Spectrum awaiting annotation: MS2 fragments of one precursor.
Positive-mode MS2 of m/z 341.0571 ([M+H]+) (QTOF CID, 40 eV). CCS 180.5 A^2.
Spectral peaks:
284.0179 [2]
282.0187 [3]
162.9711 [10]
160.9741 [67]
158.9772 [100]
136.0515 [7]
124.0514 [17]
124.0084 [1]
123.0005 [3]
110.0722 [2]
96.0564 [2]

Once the [M+H]+ adduct is accounted for, M = 341.0571 - 1.0073 = 340.0498 Da.
Exam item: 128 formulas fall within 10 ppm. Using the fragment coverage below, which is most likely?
C9H11ClF2N6O4 0.0 ppm, 99%
C11H17ClN2O6S +0.7 ppm, 99%
C10H17N2O7PS +1.2 ppm, 99%
C14H14Cl2N4O2 +1.3 ppm, 99%
Coverage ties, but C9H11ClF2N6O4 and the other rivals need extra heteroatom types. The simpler C14H14Cl2N4O2 is right (+1.3 ppm; RDBE 9).
Breaking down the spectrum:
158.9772 C7H5Cl2+, loss of C7H10N4O2
136.0515 C6H6N3O+, loss of C8H9Cl2NO
124.0514 C5H6N3O+, loss of C9H9Cl2NO
123.0005 C7H4Cl+, loss of C7H11ClN4O2
Bond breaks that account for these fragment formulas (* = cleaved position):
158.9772 *Cc1ccc(Cl)cc1Cl
124.0514 *C(=O)Nc1ccn(C)n1
ID: CN(Cc1ccc(Cl)cc1Cl)C(=O)C(=O)Nc1ccn(C)n1  FORMULA: C14H14Cl2N4O2
